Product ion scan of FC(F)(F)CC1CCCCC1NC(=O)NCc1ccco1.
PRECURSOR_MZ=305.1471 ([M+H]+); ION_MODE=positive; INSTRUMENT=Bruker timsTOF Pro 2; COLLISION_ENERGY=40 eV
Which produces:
BEGIN PEAKS
[81.035, 100]
[98.061, 9]
[165.089, 3]
[145.082, 3]
[123.043, 3]
END PEAKS
Ion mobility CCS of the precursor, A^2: 163.8
